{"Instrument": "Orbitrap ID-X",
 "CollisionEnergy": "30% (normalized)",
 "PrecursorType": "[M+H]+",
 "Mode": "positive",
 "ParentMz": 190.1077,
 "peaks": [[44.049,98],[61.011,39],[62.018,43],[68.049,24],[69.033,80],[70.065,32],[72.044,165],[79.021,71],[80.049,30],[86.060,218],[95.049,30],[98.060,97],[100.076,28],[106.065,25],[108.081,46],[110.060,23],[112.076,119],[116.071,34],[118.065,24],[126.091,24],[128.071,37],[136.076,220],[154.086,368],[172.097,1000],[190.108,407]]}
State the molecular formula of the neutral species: C8H15NO4. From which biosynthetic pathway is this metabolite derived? Alkaloids > Lysine alkaloids. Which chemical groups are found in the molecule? alcohol; tertiary amine; piperidine; pyrrolidine. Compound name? castanospermine. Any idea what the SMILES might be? OC1CN2CCC(O)C2C(O)C1O. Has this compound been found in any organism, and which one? Castanospermum australe.
